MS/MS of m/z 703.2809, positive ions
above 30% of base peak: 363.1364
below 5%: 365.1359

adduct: [2M+Na]+
formula: C16H24N2O4S
precursor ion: C32H48N4NaO8S2+
rdbe: 6
instrument: Bruker timsTOF Pro 2
collision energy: 20 eV
ccs: 247.2
